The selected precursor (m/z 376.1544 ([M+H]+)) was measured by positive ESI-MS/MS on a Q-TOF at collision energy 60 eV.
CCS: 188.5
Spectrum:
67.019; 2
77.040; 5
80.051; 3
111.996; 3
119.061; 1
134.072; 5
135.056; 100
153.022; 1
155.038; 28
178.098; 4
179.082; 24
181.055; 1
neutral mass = 375.1462
formula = C18H22ClN5O2
groups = amide; aniline nitrogen; pyridine; piperazine; pyrazole; aryl chloride
smiles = CC1Cc2c(C(=O)N3CCN(c4ccc(Cl)cn4)CC3)n[nH]c2C(C)O1
